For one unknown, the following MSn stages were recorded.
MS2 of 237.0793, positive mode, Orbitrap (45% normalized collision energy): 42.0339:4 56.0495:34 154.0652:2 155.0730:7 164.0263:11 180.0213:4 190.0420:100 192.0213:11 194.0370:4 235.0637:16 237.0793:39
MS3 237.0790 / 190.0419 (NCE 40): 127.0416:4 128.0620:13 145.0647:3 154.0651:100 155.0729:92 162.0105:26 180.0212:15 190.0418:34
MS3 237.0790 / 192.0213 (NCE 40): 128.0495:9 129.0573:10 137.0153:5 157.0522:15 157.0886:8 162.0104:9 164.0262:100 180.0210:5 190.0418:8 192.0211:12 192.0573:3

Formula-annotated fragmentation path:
C12H14ClN2O+, minus CH5NO gives C11H9ClN+
C12H14ClN2O+, minus C2H7N gives C10H7ClNO+
1. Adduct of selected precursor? [M+H]+
2. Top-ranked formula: C12H13ClN2O
3. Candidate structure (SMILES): O=C1Nc2cc(Cl)ccc2C12CCNCC2
